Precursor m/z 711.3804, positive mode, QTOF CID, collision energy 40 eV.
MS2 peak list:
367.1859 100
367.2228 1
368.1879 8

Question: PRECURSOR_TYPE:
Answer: [2M+Na]+
Question: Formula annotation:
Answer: C17H24N6O2
Question: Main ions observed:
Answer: 367.1859 C17H24N6NaO2+
